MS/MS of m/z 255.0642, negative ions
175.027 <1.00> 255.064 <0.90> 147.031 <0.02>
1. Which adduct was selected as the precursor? [M-H]-
2. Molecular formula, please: C11H8N6O2
3. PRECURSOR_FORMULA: C11H7N6O2-
4. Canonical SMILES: O=C(Nc1nnc(-c2ccco2)[nH]1)c1cnccn1
5. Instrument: Bruker timsTOF Pro 2
6. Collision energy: 20 eV
7. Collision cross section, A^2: 156.5
